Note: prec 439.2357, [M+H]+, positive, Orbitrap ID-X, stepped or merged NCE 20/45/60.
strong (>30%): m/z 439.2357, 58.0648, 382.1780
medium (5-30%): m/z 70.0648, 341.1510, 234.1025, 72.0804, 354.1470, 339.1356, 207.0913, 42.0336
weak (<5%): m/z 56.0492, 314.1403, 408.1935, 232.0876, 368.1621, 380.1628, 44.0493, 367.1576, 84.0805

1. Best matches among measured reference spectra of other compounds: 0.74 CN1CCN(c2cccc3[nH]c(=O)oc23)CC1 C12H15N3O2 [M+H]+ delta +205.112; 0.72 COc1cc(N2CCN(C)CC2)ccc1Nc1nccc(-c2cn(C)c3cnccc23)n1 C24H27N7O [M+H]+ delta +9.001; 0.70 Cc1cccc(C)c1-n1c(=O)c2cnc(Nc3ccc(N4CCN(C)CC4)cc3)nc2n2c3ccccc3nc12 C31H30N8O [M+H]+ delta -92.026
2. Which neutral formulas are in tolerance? C13H33ClF2N8O4 (+0.7 ppm), C25H26N8 (+0.9 ppm), C13H30N10O7 (-3.4 ppm); 57 CHNOPSFCl formulas within 5 ppm
3. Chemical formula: C25H26N8
4. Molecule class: Organoheterocyclic compounds > Diazinanes > Piperazines
5. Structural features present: tertiary amine, aniline nitrogen, benzene ring, pyridine, piperazine, pyrazole, pyrimidine
6. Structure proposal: Cc1nc(-c2cnn(C)c2)nc2c1[nH]c1ncc(-c3ccc(N4CCN(C)CC4)cc3)cc12
